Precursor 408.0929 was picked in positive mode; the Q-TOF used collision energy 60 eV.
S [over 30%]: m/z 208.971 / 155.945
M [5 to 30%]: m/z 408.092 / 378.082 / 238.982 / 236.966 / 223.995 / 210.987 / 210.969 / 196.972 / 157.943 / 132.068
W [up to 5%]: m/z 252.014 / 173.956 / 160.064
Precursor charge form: [M+H]+
Neutral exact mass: 407.0845
Annotated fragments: 236.966 C9H6BrN2O+, 210.987 C8H8BrN2+, 208.971 C8H6BrN2+
What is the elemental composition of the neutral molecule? C18H22BrN3O3
RDBE: 9
Which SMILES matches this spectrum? c1(C)nc2ccc(Br)cn2c1C(=O)N1CCOC2(CCOCC2)CC1
